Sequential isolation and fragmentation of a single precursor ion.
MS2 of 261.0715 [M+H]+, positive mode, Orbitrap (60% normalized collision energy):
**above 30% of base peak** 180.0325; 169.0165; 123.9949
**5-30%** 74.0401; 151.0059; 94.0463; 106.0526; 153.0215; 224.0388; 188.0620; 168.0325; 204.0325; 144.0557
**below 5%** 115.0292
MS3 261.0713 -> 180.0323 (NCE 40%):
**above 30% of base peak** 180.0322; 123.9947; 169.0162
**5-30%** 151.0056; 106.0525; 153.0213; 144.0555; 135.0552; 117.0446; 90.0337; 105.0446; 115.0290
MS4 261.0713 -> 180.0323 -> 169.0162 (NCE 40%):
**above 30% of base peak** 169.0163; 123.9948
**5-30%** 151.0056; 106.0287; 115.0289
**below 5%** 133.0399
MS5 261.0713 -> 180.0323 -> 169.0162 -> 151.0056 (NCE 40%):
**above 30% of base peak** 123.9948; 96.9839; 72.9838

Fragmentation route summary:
C10H12ClF2N4+ -(C2H5F2N)-> C8H7ClN3+
1. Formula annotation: C10H11ClF2N4
2. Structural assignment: Cc1nc(NCC(F)(F)CN)c(Cl)cc1C#N
